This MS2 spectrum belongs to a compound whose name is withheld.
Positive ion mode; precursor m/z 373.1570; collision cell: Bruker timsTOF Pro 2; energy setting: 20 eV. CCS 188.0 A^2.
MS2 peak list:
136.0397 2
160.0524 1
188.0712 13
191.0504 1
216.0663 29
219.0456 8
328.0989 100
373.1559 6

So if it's [M+H]+, the molecule itself is 373.1570 - 1.0073 = 372.1497 Da.
Taking C20H21FN2O4 from the 98 candidates at 10 ppm (+3.2 ppm error, RDBE 11).
Reading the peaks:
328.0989 C18H15FNO4+, loss of dimethylamine or ethylamine (C2H7N)
219.0456 C12H8FO3+, loss of C8H14N2O
188.0712 C11H10NO2+, loss of C9H12FNO2
Explained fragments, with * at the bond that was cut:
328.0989 *C(CNC(=O)c1ccc(COc2ccc(F)cc2)o1)c1ccco1
219.0456 *C(=O)c1ccc(COc2ccc(F)cc2)o1
Result: N-[2-(dimethylamino)-2-(furan-2-yl)ethyl]-5-[(4-fluorophenoxy)methyl]furan-2-carboxamide | C20H21FN2O4 | CN(C)C(CNC(=O)c1ccc(COc2ccc(F)cc2)o1)c1ccco1
